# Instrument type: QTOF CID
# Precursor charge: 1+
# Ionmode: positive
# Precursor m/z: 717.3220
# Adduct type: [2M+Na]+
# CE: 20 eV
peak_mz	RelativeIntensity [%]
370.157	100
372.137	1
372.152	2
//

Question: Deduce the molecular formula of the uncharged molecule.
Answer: C18H25N3O2S
